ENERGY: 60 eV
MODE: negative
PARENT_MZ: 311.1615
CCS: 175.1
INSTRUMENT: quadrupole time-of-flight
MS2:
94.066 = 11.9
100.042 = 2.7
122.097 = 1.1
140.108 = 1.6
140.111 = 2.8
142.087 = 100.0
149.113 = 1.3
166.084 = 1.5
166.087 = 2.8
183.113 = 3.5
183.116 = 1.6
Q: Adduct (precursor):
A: [M-H]-
Q: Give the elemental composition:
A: C15H24N2O5
Q: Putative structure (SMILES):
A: CC(=O)NC(C(=O)N1CCOC(CC(=O)O)C1)C1CCCC1
